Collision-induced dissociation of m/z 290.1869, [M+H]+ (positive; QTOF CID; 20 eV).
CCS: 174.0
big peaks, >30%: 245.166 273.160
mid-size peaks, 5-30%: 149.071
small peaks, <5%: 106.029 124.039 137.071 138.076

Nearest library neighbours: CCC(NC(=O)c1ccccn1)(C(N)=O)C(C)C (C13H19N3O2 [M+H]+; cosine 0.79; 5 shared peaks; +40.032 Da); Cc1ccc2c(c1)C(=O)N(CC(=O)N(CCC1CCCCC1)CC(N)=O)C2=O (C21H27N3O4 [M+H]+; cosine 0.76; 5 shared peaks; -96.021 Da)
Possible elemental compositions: C16H23N3O2 (+2.1 ppm), C11H24ClN7 (+5.0 ppm), C9H20FN9O (+7.4 ppm), C13H27N3O2S (-9.6 ppm); 9 CHNOPSFCl formulas within 10 ppm
What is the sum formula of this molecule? C16H23N3O2
Present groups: amide, pyridine
Which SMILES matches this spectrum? C1CCCC(CCN(CC(N)=O)C(=O)c2ccccn2)C1
